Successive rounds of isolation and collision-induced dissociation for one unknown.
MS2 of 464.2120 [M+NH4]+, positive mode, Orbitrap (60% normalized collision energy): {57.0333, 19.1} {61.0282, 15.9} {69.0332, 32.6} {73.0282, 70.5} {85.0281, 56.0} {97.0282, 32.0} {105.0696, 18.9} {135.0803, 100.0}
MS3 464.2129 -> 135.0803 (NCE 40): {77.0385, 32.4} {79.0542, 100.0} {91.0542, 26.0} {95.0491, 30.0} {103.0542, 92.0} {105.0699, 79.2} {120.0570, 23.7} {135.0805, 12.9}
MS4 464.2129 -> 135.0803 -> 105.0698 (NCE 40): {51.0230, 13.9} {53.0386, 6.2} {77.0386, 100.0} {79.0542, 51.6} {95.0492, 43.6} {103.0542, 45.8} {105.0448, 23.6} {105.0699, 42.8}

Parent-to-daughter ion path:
C20H34NO11+ -(C11H23NO10)-> C9H11O+ -(CH2O)-> C8H9+
Formula	C20H30O11
Class	Organic oxygen compounds > Organooxygen compounds > Carbohydrates and carbohydrate conjugates
Smiles	COc1ccc(CCOC2OC(COC3OCC(O)C(O)C3O)C(O)C(O)C2O)cc1
Name	2-(4-methoxyphenyl)ethyl 6-O-a-L-arabinopyranosyl-b-D-glucopyranoside
